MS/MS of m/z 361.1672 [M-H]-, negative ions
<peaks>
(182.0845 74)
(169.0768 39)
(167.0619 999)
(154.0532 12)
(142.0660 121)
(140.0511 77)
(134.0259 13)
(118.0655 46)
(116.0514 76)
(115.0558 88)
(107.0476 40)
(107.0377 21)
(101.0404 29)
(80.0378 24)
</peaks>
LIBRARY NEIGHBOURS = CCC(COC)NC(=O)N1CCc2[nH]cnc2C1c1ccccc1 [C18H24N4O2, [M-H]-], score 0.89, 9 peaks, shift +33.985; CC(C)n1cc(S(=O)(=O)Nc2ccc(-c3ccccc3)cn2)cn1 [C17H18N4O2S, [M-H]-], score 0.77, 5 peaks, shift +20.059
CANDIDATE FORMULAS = C21H22N4O2 (+0.6 ppm), C12H29F2N4O2PS (+7.7 ppm), C18H26N4O2S (-8.8 ppm), C16H20F2N8 (-9.5 ppm); 65 CHNOPSFCl formulas within 10 ppm
FORMULA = C21H22N4O2
SMILES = c1(NC(=O)N2CCc3[nH]cnc3C2c2ccccc2)ccc(OCC)cc1
INSTRUMENT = Bruker timsTOF Pro 2
COLLISION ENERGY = 60 eV
CCS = 198.3
